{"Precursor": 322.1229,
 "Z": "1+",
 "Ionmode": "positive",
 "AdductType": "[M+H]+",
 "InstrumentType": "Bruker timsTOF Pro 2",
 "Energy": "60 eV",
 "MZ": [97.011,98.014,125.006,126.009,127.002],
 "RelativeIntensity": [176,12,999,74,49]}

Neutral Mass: 321.1147
Formula: C15H19N3O3S
Fragments: 125.006 C6H5OS+, 97.011 C5H5S+
Rdbe: 8
Smiles: Cc1ccc(C(=O)N2CCOCC2c2nnc(C(C)C)o2)s1
